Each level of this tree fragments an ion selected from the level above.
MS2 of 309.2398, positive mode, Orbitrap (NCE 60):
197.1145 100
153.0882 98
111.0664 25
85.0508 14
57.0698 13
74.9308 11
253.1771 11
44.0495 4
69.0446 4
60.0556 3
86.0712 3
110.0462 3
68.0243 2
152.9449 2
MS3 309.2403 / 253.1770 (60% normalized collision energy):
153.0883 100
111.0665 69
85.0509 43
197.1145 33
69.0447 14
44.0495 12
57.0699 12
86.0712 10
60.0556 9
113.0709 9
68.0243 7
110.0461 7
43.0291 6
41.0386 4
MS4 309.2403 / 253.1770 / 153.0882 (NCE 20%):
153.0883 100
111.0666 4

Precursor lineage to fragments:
C15H29N6O+, minus C4H8 gives C11H21N6O+
Q: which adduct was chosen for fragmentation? [M+H]+
Identify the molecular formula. C15H28N6O
Can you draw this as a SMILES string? CCC(C)Nc1nc(NC(C)(C)C)nc(N2CCOCC2)n1
